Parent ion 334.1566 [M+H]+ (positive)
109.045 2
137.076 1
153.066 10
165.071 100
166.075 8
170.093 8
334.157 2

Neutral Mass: 333.1489
Formula: C17H20FN3O3
Precursor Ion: C17H21FN3O3+
Fragments: 170.093 C7H12N3O2+; 165.071 C10H10FO+
Rdbe: 9
Smiles: Cc1noc(CCCC(=O)NC2CCCOc3cc(F)ccc32)n1
Instrument: Bruker timsTOF Pro 2
Collision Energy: 20 eV
Ccs: 179.3
